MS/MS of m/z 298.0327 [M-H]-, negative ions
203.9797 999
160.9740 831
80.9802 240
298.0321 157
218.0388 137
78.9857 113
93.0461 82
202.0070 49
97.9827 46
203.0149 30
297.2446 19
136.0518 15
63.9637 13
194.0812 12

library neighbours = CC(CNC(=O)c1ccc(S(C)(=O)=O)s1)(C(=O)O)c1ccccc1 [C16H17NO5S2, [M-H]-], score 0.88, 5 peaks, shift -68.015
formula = C11H13N3O3S2
precursor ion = C11H12N3O3S2-
fragments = 218.0388 C10H8N3OS-; 203.9797 C6H6NO3S2-; 160.9740 C5H5O2S2-; 80.9802 C4HS-; 78.9857 CH3O2S-
smiles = CC(NC(=O)c1ccc(S(C)(=O)=O)s1)c1ncc[nH]1
instrument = Bruker timsTOF Pro 2
collision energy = 20/40/60 eV combined
ccs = 167.2
